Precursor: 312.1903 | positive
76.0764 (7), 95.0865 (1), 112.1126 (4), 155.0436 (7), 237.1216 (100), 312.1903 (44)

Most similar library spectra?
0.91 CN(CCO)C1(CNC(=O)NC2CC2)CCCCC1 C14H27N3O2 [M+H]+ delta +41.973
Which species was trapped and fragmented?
[M+H]+
Possible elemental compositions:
C16H26FN3S (-0.4 ppm), C10H26ClN7O2 (-2.0 ppm), C13H24F3N3O2 (+3.1 ppm); 17 CHNOPSFCl formulas within 10 ppm
Suggest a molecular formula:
C13H24F3N3O2
Report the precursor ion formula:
C13H25F3N3O2+
Which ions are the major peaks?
237.1216 C10H16F3N2O+; 155.0436 C4H6F3N2O+; 76.0764 C3H10NO+
Substructure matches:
alcohol, tertiary amine, urea, trifluoromethyl
Structure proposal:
CN(CCO)C1(CNC(=O)NCC(F)(F)F)CCCCC1
Instrument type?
Bruker timsTOF Pro 2
Which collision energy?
20 eV
CCS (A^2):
165.7
